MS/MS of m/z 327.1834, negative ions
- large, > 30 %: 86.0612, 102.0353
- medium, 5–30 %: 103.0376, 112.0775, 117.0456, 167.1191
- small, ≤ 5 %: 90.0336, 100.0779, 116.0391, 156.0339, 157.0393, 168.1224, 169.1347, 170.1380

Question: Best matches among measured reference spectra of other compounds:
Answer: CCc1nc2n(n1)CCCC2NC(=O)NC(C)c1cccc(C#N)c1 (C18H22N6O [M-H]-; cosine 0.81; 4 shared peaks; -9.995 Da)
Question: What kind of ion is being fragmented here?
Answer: [M-H]-
Question: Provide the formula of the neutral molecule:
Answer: C18H24N4O2
Question: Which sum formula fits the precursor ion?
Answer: C18H23N4O2-
Question: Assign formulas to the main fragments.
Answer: 169.1347 C9H17N2O-; 167.1191 C9H15N2O-; 156.0339 C9H4N2O-; 117.0456 C7H5N2-; 112.0775 C6H10NO-; 102.0353 C7H4N-; 100.0779 C5H10NO-; 86.0612 C4H8NO-
Question: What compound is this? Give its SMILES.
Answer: CC(C)C(=O)NC1CCCN(C(=O)CNc2ccc(C#N)cc2)C1
Question: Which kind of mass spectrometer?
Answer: Bruker timsTOF Pro 2
Question: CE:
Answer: 60 eV
Question: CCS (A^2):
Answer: 180.6
